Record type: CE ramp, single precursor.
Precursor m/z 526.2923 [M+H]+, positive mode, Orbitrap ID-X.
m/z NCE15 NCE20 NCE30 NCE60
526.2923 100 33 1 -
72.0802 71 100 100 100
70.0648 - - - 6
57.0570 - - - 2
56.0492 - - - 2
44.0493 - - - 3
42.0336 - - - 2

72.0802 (C4H10N+) becomes the base peak at high energy, while 526.2923 (C30H36N7O2+) holds that role at low energy.
fragments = 72.0802 C4H10N+
formula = C30H35N7O2
smiles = C=CC(=O)Nc1cc(Nc2nccc(-c3cn(C4CC4)c4ccccc34)n2)c(OC)cc1N(C)CCN(C)C
name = Almonertinib
